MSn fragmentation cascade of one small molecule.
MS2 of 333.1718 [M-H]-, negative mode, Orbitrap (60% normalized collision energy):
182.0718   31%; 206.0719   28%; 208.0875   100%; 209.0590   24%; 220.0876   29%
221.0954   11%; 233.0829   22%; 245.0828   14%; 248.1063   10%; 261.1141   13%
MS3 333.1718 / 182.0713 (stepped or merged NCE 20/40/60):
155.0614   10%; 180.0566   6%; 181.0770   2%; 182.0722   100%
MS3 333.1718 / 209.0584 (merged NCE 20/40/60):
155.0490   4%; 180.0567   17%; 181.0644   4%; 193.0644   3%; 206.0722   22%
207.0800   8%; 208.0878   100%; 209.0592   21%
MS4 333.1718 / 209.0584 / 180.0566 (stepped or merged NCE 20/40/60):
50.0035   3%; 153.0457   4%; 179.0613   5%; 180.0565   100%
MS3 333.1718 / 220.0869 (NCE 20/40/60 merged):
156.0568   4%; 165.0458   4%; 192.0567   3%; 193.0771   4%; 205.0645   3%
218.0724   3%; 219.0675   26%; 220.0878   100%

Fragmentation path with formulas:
C20H21N4O-, minus C6H11NO gives C14H10N3-
{"formula": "C20H22N4O", "smiles": "CCc1c(C)c(C#N)c2nc3ccccc3n2c1NCC1CCCO1"}
